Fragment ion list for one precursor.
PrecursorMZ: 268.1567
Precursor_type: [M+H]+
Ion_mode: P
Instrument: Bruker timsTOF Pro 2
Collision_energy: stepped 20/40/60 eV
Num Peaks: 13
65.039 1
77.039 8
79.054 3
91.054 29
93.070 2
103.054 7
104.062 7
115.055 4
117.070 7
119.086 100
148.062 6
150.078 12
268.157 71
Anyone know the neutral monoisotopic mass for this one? 267.1484. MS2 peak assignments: 150.078 C6H8N5+; 119.086 C9H11+; 91.054 C7H7+. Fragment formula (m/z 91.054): C7H7+. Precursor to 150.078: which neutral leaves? C9H10. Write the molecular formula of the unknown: C15H17N5. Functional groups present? aniline nitrogen, benzene ring, pyrazole, pyrimidine. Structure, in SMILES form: Cc1ccc(C)c(CN(C)c2ncnc3[nH]ncc23)c1.
